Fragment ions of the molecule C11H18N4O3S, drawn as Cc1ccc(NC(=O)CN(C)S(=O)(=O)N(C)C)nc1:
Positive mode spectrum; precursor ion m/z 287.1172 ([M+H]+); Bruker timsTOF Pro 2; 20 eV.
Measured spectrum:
s (above 30% of base peak):
242.0597 [C9H12N3O3S+], 171.0228
m (5-30%):
119.0611 [C7H7N2+], 214.0649 [C8H12N3O2S+], 178.0981 [C9H12N3O+], 287.1172 [C11H19N4O3S+], 179.1046, 151.0542 [C4H11N2O2S+], 244.0570
w (below 5%):
149.0715 [C8H9N2O+], 135.0558 [C7H7N2O+]
CCS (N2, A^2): 161.3
